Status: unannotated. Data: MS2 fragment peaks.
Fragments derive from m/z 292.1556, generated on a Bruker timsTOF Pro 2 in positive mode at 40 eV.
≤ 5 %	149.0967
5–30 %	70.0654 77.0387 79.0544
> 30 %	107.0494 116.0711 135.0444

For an [M+H]+ ion, the uncharged species has mass 292.1556 - 1.0073 = 291.1483 Da.
My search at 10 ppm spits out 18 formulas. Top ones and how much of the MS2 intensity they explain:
C16H21NO4 +4.3 ppm, 100%
C10H22N5O3P +7.9 ppm, 84%
C11H19F2N5O2 -8.1 ppm, 84%
C9H18FN7O3 +9.6 ppm, 84%
C12H23FN3O2P -9.9 ppm, 84%
Best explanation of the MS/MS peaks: C16H21NO4 (+4.3 ppm, RDBE 7).
The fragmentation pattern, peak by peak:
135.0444 C8H7O2+, loss of C8H15NO2
116.0711 C5H10NO2+, loss of C11H12O2
107.0494 C7H7O+, loss of C9H15NO3
79.0544 C6H7+, loss of C10H15NO4
77.0387 C6H5+, loss of C10H17NO4; phenyl
70.0654 C4H8N+, loss of C12H14O4; pyrrolinium (proline/pyrrolidine immonium)
Which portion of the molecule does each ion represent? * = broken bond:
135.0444 *Oc1ccccc1CC(*)=O
116.0711 *N1CCCC1C(=O)O
107.0494 *Cc1ccccc1O*
79.0544 *c1ccccc1*
Hit: 1-{2-[2-(propan-2-yloxy)phenyl]acetyl}pyrrolidine-2-carboxylic acid, C16H21NO4, CC(C)Oc1ccccc1CC(=O)N1CCCC1C(=O)O
Positional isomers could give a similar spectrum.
